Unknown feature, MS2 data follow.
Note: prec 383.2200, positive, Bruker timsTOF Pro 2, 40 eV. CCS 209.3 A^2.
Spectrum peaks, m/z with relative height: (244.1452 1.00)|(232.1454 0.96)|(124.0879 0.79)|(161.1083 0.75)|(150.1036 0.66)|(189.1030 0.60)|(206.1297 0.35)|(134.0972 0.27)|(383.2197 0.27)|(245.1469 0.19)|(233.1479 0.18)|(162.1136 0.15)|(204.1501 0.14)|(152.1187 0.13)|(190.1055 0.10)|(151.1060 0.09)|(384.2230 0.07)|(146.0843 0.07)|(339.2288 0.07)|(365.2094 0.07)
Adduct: [M+H]+
Formula: C20H26N6O2
Smiles: Cc1cc(N2CCC(NC(=O)c3ccnc(N4CCC(C)C4)c3)C2=O)n(C)n1
